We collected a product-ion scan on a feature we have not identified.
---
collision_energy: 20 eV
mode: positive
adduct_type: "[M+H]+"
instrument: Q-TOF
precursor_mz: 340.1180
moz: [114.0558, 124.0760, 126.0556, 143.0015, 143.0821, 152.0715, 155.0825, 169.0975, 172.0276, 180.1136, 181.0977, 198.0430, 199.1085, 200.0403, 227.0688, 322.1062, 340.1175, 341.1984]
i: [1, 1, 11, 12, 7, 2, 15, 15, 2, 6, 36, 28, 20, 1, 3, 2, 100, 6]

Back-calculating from [M+H]+, 340.1180 - 1.0073 yields a neutral mass of 339.1107 Da.
10 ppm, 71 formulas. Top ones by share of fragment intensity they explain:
C11H21N3O7S +2.1 ppm, 96%
C14H18ClN5O3 +2.7 ppm, 96%
C13H18N5O4P +3.2 ppm, 96%
C14H18ClN5O3 and C11H21N3O7S tie on the fragments. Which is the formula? C14H18ClN5O3 (+2.7 ppm, RDBE 8).
Main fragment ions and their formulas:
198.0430 C8H9ClN3O+, loss of C6H10N2O2
181.0977 C9H13N2O2+, loss of C5H6ClN3O
180.1136 C9H14N3O+, loss of C5H5ClN2O2
169.0975 C8H13N2O2+, loss of C6H6ClN3O
155.0825 C7H11N2O2+, loss of C7H8ClN3O
143.0821 C6H11N2O2+, loss of C8H8ClN3O
143.0015 C5H4ClN2O+, loss of C9H15N3O2
126.0556 C6H8NO2+, loss of C8H11ClN4O
Note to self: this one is CNC(=O)C1CC(=O)N(C2CN(C(=O)c3c(Cl)cnn3C)C2)C1, C14H18ClN5O3.
